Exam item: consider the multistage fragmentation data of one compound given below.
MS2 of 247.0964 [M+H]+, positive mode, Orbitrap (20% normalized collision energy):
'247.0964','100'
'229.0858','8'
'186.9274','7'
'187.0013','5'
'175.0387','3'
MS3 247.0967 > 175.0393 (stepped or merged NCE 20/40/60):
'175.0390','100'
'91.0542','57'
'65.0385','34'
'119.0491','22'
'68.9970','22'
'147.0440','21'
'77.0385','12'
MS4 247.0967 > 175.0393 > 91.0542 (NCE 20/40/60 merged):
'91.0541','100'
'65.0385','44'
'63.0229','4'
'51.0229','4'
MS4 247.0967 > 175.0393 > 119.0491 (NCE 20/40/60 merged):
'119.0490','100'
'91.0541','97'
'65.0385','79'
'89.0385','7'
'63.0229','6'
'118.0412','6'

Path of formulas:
C14H15O4+ -(C4H8O)-> C10H7O3+ -(C2O2)-> C8H7O+
- Suggest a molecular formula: C14H14O4
- Best-matching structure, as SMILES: CC(C)(O)C1Cc2cc3ccc(=O)oc3cc2O1
- Name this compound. Nodakenetin
